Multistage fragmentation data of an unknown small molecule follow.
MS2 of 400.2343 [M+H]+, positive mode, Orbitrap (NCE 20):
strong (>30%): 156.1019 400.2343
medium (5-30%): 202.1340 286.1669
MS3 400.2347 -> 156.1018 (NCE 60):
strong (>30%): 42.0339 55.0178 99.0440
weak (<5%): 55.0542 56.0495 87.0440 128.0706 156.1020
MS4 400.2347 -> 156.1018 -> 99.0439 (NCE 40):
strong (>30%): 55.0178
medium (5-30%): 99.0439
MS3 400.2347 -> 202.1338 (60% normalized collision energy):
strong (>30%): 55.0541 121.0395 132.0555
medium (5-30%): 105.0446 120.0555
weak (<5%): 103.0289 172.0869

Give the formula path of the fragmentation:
C21H30N5O3+ -(C13H16N4O)-> C8H14NO2+ -(C3H7N)-> C5H7O2+
Formula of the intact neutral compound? C21H29N5O3
Is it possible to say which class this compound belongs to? Azaspirodecane derivatives
What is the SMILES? C1CCC(C)CN1c1ccc(-c2noc(CN3CCC4(CC3)OCCO4)n2)cn1
